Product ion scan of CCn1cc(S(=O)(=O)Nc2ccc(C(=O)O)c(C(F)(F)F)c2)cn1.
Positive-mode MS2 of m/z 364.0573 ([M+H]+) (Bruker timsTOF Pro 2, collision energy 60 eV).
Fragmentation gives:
67.0292; 14.1 "C3H3N2+" / 68.0367; 18.7 "C3H4N2+" / 81.0447; 41.0 "C4H5N2+" / 95.0603; 31.6 "C5H7N2+" / 96.0684; 100.0 "C5H8N2+" / 108.0246; 13.0 / 111.0554; 5.3 / 128.0318; 14.9 / 130.9911; 22.4 "C3H3N2O2S+" / 138.0354; 11.6 / 159.0228; 27.4 / 160.0377; 12.4 "C7H5F3N+" / 165.0226; 5.9 / 166.0302; 13.0 "C8H5FNO2+" / 188.0318; 24.4 "C8H5F3NO+"
CCS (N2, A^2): 176.0
